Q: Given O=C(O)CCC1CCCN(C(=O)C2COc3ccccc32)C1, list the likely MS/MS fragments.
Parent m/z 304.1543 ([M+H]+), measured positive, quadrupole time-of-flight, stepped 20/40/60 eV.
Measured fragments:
(304.155, 59)
(158.118, 8)
(140.108, 100)
(119.050, 34)
(96.082, 34)
(91.055, 43)
